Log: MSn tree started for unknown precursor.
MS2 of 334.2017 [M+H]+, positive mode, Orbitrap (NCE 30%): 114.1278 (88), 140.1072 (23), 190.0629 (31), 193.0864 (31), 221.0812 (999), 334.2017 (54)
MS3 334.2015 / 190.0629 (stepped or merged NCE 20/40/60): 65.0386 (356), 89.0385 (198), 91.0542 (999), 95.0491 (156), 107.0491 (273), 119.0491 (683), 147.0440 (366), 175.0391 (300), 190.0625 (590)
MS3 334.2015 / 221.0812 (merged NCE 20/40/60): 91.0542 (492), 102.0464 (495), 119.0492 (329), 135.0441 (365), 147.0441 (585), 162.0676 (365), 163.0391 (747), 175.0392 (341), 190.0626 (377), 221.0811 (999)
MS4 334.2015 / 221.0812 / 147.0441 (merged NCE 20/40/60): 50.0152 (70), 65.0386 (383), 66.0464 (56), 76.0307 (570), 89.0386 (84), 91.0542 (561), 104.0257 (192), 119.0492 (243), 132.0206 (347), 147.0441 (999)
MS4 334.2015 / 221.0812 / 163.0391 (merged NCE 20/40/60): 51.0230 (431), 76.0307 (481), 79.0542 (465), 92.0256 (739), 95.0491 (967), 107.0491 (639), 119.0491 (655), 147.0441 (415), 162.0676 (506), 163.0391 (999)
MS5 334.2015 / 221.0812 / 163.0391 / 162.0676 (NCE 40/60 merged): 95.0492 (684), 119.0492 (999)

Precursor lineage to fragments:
C19H28NO4+, minus C8H18NO gives C11H10O3+
C19H28NO4+, minus C7H15N gives C12H13O4+, minus C3H6O2 gives C9H7O2+
C19H28NO4+, minus C7H15N gives C12H13O4+, minus C3H6O gives C9H7O3+
FORMULA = C19H27NO4
CLASS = Cinnamic acids and derivatives
SMILES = COc1cc(C=CC(=O)N2CCCCCCC2)cc(OC)c1OC
NAME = Cinoctramide
